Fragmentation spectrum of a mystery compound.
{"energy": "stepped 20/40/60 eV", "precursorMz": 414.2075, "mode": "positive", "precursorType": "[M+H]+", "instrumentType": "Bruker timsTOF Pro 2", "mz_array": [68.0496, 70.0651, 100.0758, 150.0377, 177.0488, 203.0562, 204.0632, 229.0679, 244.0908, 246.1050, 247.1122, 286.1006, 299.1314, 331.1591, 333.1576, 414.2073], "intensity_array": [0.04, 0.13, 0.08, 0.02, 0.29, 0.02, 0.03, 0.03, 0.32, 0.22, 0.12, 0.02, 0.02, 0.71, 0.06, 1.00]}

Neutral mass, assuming [M+H]+: 414.2075 - 1.0073 = 413.2002 Da.
formula_candidates=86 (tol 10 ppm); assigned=C20H27N7OS; error=+1.1 ppm; rdbe=11
Major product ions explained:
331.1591 C17H23N4OS+, loss of C3H5N3
246.1050 C13H16N3S+, loss of C7H12N4O
244.0908 C13H14N3S+, loss of C7H14N4O
177.0488 C9H9N2S+, loss of C11H19N5O
100.0758 C5H10NO+, loss of C15H18N6S; methylene-morpholinium
70.0651 C4H8N+, loss of C16H20N6OS; pyrrolinium (proline/pyrrolidine immonium)
68.0496 C4H6N+, loss of C16H22N6OS
This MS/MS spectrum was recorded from n1ncn(C)c1C1CCCN1c1nc(CN2CCOCC2)nc2sc(C)c(C)c12, which has the formula C20H27N7OS.
